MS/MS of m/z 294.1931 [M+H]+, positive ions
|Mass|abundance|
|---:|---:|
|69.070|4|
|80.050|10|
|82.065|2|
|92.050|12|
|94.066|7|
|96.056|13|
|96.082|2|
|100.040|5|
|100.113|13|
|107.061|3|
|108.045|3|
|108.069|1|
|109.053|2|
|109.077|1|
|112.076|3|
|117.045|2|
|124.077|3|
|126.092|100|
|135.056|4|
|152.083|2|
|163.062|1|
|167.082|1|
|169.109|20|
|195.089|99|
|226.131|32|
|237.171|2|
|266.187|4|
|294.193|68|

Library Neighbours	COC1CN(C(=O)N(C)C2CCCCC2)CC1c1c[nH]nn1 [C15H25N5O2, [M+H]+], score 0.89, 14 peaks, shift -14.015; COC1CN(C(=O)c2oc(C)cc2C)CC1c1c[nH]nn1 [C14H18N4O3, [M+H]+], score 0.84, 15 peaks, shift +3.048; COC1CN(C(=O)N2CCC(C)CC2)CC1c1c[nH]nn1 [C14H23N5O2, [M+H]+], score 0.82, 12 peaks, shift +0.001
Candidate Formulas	C14H23N5O2 (+2.2 ppm), C14H31NOS2 (+3.8 ppm), C13H28ClN3O2 (-4.0 ppm), C9H24ClN9 (+5.1 ppm); 8 CHNOPSFCl formulas within 10 ppm
Formula	C14H23N5O2
Smiles	COC1CN(C(=O)N(C)C2CCCC2)CC1c1c[nH]nn1
Name	rac-(3R,4R)-N-cyclopentyl-3-methoxy-N-methyl-4-(1H-1,2,3-triazol-4-yl)pyrrolidine-1-carboxamide
Instrument	Bruker timsTOF Pro 2
Collision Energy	20/40/60 eV combined
Ccs	169.8
